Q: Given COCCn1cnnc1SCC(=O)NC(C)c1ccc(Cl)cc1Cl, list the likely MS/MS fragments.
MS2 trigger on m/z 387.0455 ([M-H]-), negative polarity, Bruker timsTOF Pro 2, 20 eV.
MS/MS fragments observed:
'67.0311' '0.08' = C3H3N2-
'98.9902' '0.03' = C4H3OS-
'99.9967' '0.05' = C2H2N3S-
'126.0131' '0.21' = C4H4N3S-
'140.0290' '0.03' = C5H6N3S-
'158.0393' '1.00' = C5H8N3OS-
'259.9714' '0.33' = C10H8Cl2NOS-
'261.9852' '0.18'
'286.9825' '0.50'
'328.9987' '0.04'
'329.0046' '0.10' = C12H11Cl2N4OS-
'355.0198' '0.36' = C14H13Cl2N4OS-
'387.0462' '0.26' = C15H17Cl2N4O2S-
